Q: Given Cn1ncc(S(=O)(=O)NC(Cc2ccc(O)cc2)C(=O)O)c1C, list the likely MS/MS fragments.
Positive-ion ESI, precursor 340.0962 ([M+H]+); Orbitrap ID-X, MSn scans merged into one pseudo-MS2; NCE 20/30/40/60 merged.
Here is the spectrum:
Dominant (above 30% of base peak): m/z 136.0757 91.0541 159.0223 56.0494
Intermediate (5-30%): m/z 119.0491 52.0307 65.0385 111.0552 107.0490 294.0915 96.0680 95.0603
